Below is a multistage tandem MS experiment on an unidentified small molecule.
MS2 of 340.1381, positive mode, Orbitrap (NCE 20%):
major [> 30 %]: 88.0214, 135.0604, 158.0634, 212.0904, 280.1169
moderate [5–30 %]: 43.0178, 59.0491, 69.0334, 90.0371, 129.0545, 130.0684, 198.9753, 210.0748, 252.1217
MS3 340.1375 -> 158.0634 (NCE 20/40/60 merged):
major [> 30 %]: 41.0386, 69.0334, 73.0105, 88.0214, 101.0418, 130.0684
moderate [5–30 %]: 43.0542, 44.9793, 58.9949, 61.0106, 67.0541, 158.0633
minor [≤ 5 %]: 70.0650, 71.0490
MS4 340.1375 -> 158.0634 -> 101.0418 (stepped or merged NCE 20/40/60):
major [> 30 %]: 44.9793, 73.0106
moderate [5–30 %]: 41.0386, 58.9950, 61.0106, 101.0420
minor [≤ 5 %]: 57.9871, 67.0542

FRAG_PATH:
C17H23FNO3S+ -(C10H11FO2)-> C7H12NOS+ -(C2H3NO)-> C5H9S+
Name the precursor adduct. [M+H]+
Best-fit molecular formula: C17H22FNO3S
Proposed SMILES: CC(=O)OC(C)(C)C(=O)N1CCSC(c2ccccc2F)CC1
